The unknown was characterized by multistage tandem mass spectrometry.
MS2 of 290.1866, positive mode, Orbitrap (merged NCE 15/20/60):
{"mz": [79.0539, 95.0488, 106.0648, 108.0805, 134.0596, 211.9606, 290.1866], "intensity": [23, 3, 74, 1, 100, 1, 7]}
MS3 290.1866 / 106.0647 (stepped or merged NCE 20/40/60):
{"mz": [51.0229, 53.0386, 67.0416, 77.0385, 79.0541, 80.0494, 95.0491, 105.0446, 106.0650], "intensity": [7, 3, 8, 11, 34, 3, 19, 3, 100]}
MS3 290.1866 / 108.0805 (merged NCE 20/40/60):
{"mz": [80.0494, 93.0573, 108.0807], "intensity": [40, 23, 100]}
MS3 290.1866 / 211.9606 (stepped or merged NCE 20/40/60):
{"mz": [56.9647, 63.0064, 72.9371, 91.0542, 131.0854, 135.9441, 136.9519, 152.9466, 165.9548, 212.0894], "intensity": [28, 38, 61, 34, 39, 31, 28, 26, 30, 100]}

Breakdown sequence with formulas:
C16H24N3O2+, minus C9H16N2O2 gives C7H8N+
C16H24N3O2+, minus C9H14N2O2 gives C7H10N+
1. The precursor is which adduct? [M+H]+
2. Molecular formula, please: C16H23N3O2
3. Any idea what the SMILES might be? CC(=O)N1CCC(CNC(=O)c2cc[nH]c2C2CC2)CC1
